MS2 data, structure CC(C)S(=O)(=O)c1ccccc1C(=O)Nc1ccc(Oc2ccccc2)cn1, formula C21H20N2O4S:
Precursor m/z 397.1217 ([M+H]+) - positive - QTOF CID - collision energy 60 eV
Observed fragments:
76.032 8
77.039 7
85.012 5
97.011 15
103.055 2
104.026 35
113.006 11
120.021 5
121.029 8
122.991 3
125.006 4
130.066 9
141.001 9
151.993 9
168.996 100
217.020 2
